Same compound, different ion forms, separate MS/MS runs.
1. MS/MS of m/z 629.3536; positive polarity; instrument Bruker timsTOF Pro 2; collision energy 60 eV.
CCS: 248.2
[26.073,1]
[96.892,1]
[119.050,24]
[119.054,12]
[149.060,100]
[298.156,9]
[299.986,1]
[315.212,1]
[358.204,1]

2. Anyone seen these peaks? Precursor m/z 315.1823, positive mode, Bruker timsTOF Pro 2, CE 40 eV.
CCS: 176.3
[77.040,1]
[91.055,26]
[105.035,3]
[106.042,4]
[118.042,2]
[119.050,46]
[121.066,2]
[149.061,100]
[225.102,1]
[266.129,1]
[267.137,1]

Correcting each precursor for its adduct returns 314.1732 from 629.3536 as [2M+H]+; 314.1750 from 315.1823 as [M+H]+.
{"formula": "C17H22N4O2", "fragments": "from the [M+H]+ precursor, 149.061 C9H9O2+; 119.050 C8H7O+; 105.035 C7H5O+; 91.055 C7H7+", "smiles": "NCc1ccc(OC)c(C(=O)N2CCc3c(ncn3CC)C2)c1"}
